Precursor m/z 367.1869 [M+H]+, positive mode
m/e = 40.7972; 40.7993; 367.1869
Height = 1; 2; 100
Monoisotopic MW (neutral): 366.1804. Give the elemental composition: C19H22N6O2. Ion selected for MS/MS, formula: C19H23N6O2+. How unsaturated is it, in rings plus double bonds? 12. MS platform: Orbitrap ID-X. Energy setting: 20% (normalized).
